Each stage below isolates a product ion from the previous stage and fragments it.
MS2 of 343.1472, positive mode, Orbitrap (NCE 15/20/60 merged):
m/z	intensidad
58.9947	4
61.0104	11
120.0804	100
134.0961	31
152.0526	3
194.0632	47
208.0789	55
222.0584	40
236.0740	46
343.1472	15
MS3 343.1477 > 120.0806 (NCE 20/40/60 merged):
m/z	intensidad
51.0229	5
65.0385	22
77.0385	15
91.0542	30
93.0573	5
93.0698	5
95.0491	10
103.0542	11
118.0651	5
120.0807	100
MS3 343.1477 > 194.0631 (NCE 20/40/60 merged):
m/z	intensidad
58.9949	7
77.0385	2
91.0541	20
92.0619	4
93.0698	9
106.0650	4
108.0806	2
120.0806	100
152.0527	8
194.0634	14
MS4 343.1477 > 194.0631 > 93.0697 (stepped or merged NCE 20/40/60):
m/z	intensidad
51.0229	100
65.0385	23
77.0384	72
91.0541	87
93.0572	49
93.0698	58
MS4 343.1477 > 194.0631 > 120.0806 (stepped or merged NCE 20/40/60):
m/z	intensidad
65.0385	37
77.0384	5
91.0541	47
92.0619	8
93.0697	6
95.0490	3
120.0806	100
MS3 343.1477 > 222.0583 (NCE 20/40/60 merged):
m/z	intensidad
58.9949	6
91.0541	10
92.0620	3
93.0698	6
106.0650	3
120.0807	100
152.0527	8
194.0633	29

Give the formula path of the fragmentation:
C19H23N2O2S+ -(C11H13NO2S)-> C8H10N+
C19H23N2O2S+ -(C9H11NO)-> C10H12NOS+ -(C3H3NOS)-> C7H9+
C19H23N2O2S+ -(C9H11NO)-> C10H12NOS+ -(C2H2OS)-> C8H10N+
C19H23N2O2S+ -(C8H11N)-> C11H12NO2S+
{"adduct": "[M+H]+", "formula": "C19H22N2O2S", "smiles": "CCc1ccccc1NC(=O)CSCC(=O)Nc1ccc(C)cc1"}
